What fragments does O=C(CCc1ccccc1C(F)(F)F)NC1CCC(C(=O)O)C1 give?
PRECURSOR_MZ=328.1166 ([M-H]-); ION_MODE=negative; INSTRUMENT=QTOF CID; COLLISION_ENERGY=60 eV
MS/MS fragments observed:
small, below 5%	110.0615 / 115.0546
medium, 5-30%	145.0268
large, above 30% of base peak	133.0457 / 113.0390 / 128.0714
